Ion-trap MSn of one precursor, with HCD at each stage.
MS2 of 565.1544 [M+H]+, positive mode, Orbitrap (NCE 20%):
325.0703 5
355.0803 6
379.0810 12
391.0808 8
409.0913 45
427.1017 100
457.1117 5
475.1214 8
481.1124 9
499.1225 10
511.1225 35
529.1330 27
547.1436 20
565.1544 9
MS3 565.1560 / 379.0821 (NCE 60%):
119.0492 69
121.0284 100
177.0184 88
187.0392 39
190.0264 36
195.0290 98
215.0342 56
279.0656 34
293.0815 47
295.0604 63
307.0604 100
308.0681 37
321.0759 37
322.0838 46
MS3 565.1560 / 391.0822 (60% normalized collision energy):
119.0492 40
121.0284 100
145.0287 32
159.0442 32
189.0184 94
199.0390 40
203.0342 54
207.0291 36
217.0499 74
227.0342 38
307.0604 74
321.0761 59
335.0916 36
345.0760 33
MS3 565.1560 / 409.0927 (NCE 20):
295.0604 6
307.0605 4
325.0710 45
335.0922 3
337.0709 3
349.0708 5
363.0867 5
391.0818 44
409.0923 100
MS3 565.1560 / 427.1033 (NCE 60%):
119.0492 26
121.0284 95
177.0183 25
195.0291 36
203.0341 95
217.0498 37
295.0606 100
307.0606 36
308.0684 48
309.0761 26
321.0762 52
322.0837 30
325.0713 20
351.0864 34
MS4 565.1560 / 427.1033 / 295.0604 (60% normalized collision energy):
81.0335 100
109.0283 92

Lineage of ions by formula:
C26H29O14+, minus C5H14O7 gives C21H15O7+
C26H29O14+, minus C4H14O7 gives C22H15O7+
C26H29O14+, minus C4H12O6 gives C22H17O8+
C26H29O14+, minus C4H10O5 gives C22H19O9+, minus C5H8O4 gives C17H11O5+
Formula: C26H28O14
Class: Flavonoid glycosides
Smiles: O=c1cc(-c2ccc(O)cc2)oc2c(C3OC(CO)C(O)C(O)C3O)c(O)c(C3OCC(O)C(O)C3O)c(O)c12
Name: Vicenin-1
